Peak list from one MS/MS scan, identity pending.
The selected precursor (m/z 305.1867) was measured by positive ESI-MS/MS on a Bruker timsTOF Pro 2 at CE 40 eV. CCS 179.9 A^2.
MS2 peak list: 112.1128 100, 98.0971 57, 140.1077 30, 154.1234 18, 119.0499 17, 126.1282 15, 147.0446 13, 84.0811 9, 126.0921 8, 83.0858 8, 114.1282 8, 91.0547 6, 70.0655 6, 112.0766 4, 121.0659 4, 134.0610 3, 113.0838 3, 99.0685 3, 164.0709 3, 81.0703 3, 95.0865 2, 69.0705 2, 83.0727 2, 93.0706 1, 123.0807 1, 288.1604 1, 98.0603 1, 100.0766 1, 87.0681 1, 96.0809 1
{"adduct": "[M+H]+", "formula": "C17H24N2O3", "smiles": "CC1CCCN(C(=O)COc2ccc(CC(N)=O)cc2)CC1"}
